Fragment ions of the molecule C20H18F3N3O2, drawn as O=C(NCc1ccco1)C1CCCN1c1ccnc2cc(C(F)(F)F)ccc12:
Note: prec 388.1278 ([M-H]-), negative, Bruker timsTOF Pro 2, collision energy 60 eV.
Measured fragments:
94.029	54
96.045	51
196.038	999
210.054	782
211.050	287
222.041	383
235.049	551
237.026	73
237.064	282
263.043	389
